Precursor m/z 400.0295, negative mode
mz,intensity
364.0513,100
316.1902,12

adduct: [M+Cl]-
neutral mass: 365.0601
formula: C16H16ClN3O3S
fragments: 364.0513 C16H15ClN3O3S-
groups: lactam; aniline nitrogen; sulfonamide; benzene ring; aryl chloride
smiles: Cc1ccccc1N1C(=O)c2cc(S(N)(=O)=O)c(Cl)cc2NC1C
name: BIDD:GT0410
instrument: Orbitrap ID-X
collision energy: NCE 15/20 merged
